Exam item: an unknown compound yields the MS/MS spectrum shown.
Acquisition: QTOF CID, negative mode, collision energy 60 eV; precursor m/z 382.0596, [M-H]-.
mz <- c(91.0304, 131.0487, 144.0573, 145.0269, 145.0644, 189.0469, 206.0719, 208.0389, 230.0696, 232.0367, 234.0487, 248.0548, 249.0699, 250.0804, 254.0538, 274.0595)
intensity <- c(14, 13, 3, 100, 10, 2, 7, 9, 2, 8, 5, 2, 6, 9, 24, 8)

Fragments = 145.0269 C7H4F3-
Formula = C15H12F3N5O2S
Rdbe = 11
Smiles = c1(S(=O)(=O)Nc2cccc(-n3nnnc3C)c2)ccccc1C(F)(F)F
